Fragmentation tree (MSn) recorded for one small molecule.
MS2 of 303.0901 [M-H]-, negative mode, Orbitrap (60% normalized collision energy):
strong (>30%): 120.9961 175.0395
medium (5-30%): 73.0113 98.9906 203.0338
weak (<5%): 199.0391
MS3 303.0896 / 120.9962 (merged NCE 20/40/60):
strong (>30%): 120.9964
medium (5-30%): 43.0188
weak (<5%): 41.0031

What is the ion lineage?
C13H19O6S-, minus C10H14O3 gives C3H5O3S-
Formula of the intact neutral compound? C13H20O6S
Q: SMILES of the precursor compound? CC1CCC(=O)CC(SCC(O)C(=O)O)CCC(=O)O1
